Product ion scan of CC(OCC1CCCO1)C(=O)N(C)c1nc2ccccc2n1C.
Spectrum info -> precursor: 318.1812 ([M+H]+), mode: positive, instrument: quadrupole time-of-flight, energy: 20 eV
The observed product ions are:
(85.065,16);(129.092,9);(162.103,38);(188.119,20);(216.114,54);(318.182,100)
CCS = 170.8
